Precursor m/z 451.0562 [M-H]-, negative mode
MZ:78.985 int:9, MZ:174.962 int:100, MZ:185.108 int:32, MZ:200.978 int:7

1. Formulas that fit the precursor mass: C19H13N6O6P (+0.1 ppm), C20H21ClN2O4S2 (+0.8 ppm), C13H19ClF2N2O11 (-2.4 ppm), C23H20ClF3S2 (-2.7 ppm); 206 CHNOPSFCl formulas within 5 ppm
2. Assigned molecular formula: C20H21ClN2O4S2
3. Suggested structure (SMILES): O=S1(=O)CC(NCCc2c[nH]c3ccccc23)C(S(=O)(=O)c2ccc(Cl)cc2)C1
4. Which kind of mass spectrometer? Orbitrap ID-X
5. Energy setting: NCE 15%
